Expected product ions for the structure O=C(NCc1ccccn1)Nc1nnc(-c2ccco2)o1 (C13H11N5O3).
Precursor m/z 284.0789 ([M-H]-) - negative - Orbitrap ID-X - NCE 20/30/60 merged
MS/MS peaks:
284.079	5
175.062	3
150.031	100
82.004	12
41.998	5
41.014	9
